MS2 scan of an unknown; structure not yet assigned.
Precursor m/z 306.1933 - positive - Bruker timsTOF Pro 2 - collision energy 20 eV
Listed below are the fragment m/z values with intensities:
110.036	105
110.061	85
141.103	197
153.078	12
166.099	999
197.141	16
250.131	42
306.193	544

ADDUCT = [M+H]+
NEUTRAL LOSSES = C4H8 (butene) to 250.131
FORMULA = C15H23N5O2
SMILES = Cc1noc(C)c1CN(C)C(=O)Nc1cnn(CC(C)C)c1
